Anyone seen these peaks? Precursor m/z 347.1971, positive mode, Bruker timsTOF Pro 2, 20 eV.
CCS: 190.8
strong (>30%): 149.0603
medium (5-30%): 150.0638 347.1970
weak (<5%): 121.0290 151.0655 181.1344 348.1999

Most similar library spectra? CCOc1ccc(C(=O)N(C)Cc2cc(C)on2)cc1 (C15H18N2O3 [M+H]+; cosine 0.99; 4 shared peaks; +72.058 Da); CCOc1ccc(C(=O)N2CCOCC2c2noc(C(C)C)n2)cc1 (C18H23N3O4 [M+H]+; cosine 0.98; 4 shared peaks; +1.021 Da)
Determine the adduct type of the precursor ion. [M+H]+
Neutral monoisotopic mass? 346.1893
Formula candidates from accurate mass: C19H26N2O4 (+1.6 ppm), C15H30F3O3P (+3.9 ppm), C16H30N2O4S (-8.1 ppm); 39 CHNOPSFCl formulas within 10 ppm
Formula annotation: C19H26N2O4
Identify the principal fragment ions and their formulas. 149.0603 C9H9O2+; 121.0290 C7H5O2+
Output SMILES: CCOc1ccc(C(=O)N2CCC(NC(=O)C3CCCO3)CC2)cc1
